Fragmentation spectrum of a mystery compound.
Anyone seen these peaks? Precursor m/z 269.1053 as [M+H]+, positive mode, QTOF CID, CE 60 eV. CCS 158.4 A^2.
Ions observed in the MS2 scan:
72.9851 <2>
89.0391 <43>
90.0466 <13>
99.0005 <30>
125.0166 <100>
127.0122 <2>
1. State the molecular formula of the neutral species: C13H17ClN2O2
2. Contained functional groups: amide, primary amine, benzene ring, pyrrolidine, aryl chloride
3. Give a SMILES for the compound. NC1CCN(C(=O)COCc2ccccc2Cl)C1
